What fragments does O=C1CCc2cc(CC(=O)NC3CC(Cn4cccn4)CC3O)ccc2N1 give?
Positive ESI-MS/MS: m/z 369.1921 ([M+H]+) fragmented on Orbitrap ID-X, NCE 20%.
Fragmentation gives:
69.045|23
79.054|7
96.081|16
114.091|3
147.092|47
160.076|3
164.118|6
165.102|6
182.129|13
205.097|3
283.144|3
301.155|16
351.181|100
369.192|34
